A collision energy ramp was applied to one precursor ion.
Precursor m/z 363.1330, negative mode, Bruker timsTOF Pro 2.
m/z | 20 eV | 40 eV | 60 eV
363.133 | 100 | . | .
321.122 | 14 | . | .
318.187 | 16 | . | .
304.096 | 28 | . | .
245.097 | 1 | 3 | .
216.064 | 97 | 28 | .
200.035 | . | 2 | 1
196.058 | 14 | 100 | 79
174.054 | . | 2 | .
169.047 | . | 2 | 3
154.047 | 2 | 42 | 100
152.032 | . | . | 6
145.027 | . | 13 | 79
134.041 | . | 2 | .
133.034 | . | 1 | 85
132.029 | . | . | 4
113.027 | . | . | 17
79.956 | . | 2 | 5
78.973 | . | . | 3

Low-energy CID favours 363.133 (C19H18F3N2O2-), whereas high-energy CID favours 154.047 (C8H6F2N-).
{"adduct": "[M-H]-", "fragments": "321.122 C17H16F3N2O-; 304.096 C17H13F3NO-; 216.064 C10H9F3NO-; 196.058 C10H8F2NO-; 154.047 C8H6F2N-; 145.027 C7H4F3-; 133.034 C8H4FN-; 113.027 C8H3N-", "formula": "C19H19F3N2O2", "smiles": "CC(=O)NC(CC(=O)NCc1ccc(C(F)(F)F)cc1)c1ccccc1"}
